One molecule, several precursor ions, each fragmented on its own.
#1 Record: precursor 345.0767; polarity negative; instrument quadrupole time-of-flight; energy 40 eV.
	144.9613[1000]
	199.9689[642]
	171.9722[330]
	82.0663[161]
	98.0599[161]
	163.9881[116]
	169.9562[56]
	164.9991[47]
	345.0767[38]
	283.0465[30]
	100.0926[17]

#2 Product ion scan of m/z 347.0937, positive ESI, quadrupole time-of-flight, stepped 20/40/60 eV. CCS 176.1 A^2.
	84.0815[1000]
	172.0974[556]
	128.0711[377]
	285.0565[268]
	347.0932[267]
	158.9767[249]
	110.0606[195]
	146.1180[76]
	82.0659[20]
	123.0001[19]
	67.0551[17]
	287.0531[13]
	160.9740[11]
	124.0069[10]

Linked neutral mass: 346.0840 from 345.0767 as [M-H]-; 346.0864 from 347.0937 as [M+H]+
- Molecular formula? C15H20Cl2N2O3
- Top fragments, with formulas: from the [M-H]- precursor, 199.9689 C8H4Cl2NO-; 171.9722 C7H4Cl2N-; 144.9613 C6H3Cl2-; 98.0599 C5H8NO-; 82.0663 C5H8N-
- Suggested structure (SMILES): O=C(NCc1ccc(Cl)c(Cl)c1)N1CCCC(OCCO)C1
